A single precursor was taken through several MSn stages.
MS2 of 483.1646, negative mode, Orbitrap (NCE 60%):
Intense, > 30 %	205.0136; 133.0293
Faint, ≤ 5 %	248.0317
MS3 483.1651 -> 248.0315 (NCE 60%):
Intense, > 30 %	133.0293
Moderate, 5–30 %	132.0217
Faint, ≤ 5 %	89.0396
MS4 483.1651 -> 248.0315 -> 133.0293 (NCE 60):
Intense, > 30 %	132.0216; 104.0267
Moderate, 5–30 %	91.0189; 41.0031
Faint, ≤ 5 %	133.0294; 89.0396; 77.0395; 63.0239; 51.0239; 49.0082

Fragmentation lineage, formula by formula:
C26H27O9- -(C14H19O3)-> C12H8O6- -(C4H3O4)-> C8H5O2-
1. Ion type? [M+HCOO]-
2. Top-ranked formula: C25H26O7
3. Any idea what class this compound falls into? Fatty acid esters
4. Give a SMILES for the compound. COC(=O)C1(Cc2ccc(O)c(CC=C(C)C)c2)OC(=O)C(OC)=C1c1ccc(O)cc1
5. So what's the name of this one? 2-O-methylbutyrolactone I
6. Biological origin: Aspergillus flavipes
